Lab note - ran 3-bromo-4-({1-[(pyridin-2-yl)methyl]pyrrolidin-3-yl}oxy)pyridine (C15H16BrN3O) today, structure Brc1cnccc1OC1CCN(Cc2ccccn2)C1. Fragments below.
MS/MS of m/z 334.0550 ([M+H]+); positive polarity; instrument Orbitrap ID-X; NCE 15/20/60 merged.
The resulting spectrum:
mz,intensity,formula
161.1072,100,C10H13N2+
110.0597,20,
93.0570,11,C6H7N+
82.0648,8,C5H8N+
334.0552,6,C15H17BrN3O+
68.0492,6,C4H6N+
69.0570,5,C4H7N+
92.0492,5,C6H6N+
144.0805,5,C10H10N+
94.0648,4,C6H8N+
255.0130,4,C10H12BrN2O+
80.0491,3,C5H6N+
